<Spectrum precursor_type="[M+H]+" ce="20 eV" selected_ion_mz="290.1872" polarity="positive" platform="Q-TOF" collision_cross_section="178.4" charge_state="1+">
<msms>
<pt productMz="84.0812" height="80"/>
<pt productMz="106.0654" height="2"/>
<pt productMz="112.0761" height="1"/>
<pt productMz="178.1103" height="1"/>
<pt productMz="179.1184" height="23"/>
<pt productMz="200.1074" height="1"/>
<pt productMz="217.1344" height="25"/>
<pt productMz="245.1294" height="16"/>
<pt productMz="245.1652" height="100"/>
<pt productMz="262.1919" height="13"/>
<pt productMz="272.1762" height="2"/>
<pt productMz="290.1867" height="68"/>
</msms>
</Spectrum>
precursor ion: C16H24N3O2+
neutral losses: CH3NO (formamide (or NH3 + CO)) to 245.1652, C2H7N (dimethylamine or ethylamine) to 245.1294
formula: C16H23N3O2
name: N-ethyl-2-{4-[(2-oxoazepan-3-yl)amino]phenyl}acetamide
smiles: CCNC(=O)Cc1ccc(NC2CCCCNC2=O)cc1
